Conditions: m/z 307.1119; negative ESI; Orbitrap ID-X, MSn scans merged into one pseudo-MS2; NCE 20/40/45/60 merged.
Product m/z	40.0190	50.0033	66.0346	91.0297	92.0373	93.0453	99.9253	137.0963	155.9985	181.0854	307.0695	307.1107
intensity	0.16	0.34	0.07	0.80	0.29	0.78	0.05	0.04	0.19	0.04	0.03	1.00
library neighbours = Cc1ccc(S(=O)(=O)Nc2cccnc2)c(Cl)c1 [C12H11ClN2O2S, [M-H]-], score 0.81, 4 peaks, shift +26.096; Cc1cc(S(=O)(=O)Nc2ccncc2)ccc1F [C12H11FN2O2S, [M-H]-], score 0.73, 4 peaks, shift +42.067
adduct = [M-H]-
formula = C15H20N2O3S
fragments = 155.9985 C5H4N2O2S-; 137.0963 C9H13O-; 93.0453 C5H5N2-; 92.0373 C5H4N2-; 91.0297 C5H3N2-
smiles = CC1(C)C2CCC1(CS(=O)(=O)Nc1ccccn1)C(=O)C2
